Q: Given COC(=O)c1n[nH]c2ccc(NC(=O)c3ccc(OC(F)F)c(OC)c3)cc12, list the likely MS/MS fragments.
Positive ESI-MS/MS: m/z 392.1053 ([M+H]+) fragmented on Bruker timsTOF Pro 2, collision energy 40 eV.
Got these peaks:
119.0131 85 C7H3O2+
133.0290 29
151.0396 36
178.0416 21
201.0362 100 C9H7F2O3+
256.0524 60
284.0837 23
360.0791 22 C17H12F2N3O4+
Collision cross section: 197.2
